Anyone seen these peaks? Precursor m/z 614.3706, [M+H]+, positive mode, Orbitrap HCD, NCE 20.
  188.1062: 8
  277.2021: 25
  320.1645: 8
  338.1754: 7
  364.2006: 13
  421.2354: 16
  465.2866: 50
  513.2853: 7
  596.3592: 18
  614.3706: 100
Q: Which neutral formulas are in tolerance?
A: C29H61ClN3O2PS2 (+0.3 ppm), C36H47N5O4 (+0.8 ppm), C30H55Cl2F6N (+2.9 ppm), C30H55ClF3N3O2S (-3.6 ppm); 121 CHNOPSFCl formulas within 5 ppm
Q: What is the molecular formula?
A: C36H47N5O4
Q: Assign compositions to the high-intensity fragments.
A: 596.3592 C36H46N5O3+, 513.2853 C31H37N4O3+, 465.2866 C27H37N4O3+, 364.2006 C22H26N3O2+, 338.1754 C21H24NO3+, 320.1645 C21H22NO2+, 277.2021 C15H25N4O+, 188.1062 C12H14NO+
Q: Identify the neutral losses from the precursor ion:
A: H2O (water) to 596.3592
Q: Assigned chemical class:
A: Carboxylic acids and derivatives / Amino acids, peptides, and analogues
Q: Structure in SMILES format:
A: CC(C)(C)NC(=O)C1CN(Cc2cccnc2)CCN1CC(O)CC(Cc1ccccc1)C(=O)NC1c2ccccc2CC1O
Q: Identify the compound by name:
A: indinavir
